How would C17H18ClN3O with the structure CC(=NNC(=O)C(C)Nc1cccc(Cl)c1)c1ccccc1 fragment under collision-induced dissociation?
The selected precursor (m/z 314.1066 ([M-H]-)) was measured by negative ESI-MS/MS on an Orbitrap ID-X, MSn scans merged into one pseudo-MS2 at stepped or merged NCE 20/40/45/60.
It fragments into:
M/Z          rel_int      ion
--------------------------------------
41.9982      9            CNO-
105.0709     4            C8H9-
117.0458     3            C7H5N2-
126.0113     19           C6H5ClN-
130.0536     2            C8H6N2-
131.0615     50           C8H7N2-
133.0767     45           C8H9N2-
141.0710     3
164.9983     3            C8H4ClNO-
169.0769     31           C11H9N2-
314.1064     100          C17H17ClN3O-
